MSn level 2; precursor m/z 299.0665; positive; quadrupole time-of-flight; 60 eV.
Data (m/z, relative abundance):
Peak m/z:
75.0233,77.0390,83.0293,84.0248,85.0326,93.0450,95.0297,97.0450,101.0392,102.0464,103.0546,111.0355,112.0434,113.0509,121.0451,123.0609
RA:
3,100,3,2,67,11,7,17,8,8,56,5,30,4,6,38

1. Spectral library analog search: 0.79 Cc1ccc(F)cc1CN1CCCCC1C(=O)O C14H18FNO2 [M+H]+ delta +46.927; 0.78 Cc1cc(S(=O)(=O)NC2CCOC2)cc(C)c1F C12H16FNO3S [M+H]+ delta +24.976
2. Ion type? [M+H]+
3. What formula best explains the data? C13H12F2N2O2S
4. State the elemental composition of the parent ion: C13H13F2N2O2S+
5. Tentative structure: Cc1cc(S(=O)(=O)Nc2ccncc2F)cc(C)c1F
